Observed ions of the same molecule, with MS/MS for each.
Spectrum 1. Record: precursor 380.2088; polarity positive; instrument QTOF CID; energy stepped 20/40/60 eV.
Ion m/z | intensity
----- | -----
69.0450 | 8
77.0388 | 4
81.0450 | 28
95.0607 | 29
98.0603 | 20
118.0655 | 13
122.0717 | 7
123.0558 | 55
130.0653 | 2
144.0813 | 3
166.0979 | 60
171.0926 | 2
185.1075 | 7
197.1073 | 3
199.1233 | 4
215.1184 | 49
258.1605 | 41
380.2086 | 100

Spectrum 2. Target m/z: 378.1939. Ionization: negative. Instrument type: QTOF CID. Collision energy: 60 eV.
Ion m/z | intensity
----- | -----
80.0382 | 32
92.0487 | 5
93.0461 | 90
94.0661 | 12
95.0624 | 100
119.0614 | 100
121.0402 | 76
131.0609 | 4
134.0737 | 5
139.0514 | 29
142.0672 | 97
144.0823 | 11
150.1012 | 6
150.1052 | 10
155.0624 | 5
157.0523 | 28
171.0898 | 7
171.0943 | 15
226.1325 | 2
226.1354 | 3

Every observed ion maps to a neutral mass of 379.2015 from 380.2088 as [M+H]+, 379.2012 from 378.1939 as [M-H]-.
Formula: C21H25N5O2
Fragments: from the [M+H]+ precursor, 258.1605 C15H20N3O+; 215.1184 C13H15N2O+; 166.0979 C8H12N3O+; 123.0558 C6H7N2O+; 95.0607 C5H7N2+
Smiles: Cc1nn(-c2ccccc2)c(C)c1C1COCCN1C(=O)CCc1ncc[nH]1
